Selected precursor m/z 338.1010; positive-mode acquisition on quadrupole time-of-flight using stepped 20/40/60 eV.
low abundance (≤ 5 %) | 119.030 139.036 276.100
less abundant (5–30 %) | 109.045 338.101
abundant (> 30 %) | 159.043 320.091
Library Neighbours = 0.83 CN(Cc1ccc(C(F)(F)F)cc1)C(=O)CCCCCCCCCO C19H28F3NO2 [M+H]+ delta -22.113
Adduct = [M+H]+
Candidate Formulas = C10H20ClF3N3O2P (+1.0 ppm), C17H14F3NO3 (+3.4 ppm), C7H21ClFN7OS2 (+4.6 ppm); 81 CHNOPSFCl formulas within 10 ppm
Formula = C17H14F3NO3
Fragments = 320.091 C17H13F3NO2+, 159.043 C8H6F3+, 109.045 C7H6F+
Rdbe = 10
Groups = ester, benzene ring, pyridine, trifluoromethyl
Smiles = c1c(COC(=O)c2cc3c([nH]c2=O)CCC3)cccc1C(F)(F)F
Name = [3-(trifluoromethyl)phenyl]methyl 2-oxo-1H,2H,5H,6H,7H-cyclopenta[b]pyridine-3-carboxylate
